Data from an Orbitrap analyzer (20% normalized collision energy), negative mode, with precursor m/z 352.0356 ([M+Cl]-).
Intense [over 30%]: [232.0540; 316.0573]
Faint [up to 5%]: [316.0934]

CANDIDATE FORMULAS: C17H10F3NO2 (-0.5 ppm), C15H15N3OS2 (+1.7 ppm), C8H13F2N3O8 (-2.8 ppm), C11H16Cl2F3N3 (-3.6 ppm), C20H12FNS (-3.9 ppm); 34 CHNOPSFCl formulas within 5 ppm
FORMULA: C15H15N3OS2
GROUPS: alcohol, pyridine, thiophene, thiazole
SMILES: OC(CNc1nc2cnccc2s1)(c1cccs1)C1CC1
